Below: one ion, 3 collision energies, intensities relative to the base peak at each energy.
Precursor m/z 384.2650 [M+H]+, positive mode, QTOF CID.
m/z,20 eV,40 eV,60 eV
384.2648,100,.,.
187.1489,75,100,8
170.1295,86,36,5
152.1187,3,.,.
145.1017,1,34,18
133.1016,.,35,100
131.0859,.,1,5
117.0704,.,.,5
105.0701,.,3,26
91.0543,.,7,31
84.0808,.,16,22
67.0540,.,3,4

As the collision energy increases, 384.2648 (C23H34N3O2+) gives way to 133.1016 (C10H13+) as the dominant ion.
{"fragments": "187.1489 C14H19+, 170.1295 C8H16N3O+, 145.1017 C11H13+, 133.1016 C10H13+, 105.0701 C8H9+, 91.0543 C7H7+, 84.0808 C5H10N+", "formula": "C23H33N3O2", "smiles": "CC(C)c1ccc(C2(C(=O)N3CCCC(N4CCNC4=O)C3)CCCC2)cc1"}
